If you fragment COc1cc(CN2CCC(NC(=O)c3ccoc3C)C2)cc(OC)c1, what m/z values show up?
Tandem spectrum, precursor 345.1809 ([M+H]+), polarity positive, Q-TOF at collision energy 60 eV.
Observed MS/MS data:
tall (>30%) at m/z 77.039 [C6H5+] 78.046 [C6H6+] 91.055 [C7H7+] 109.029 [C6H5O2+] 121.065 [C8H9O+] 151.076 [C9H11O2+].
medium (5-30%) at m/z 65.039 [C5H5+] 79.054 [C6H7+] 106.042 [C7H6O+] 108.057 [C7H8O+] 136.052 [C8H8O2+].
short (<5%) at m/z 93.070 [C7H9+].
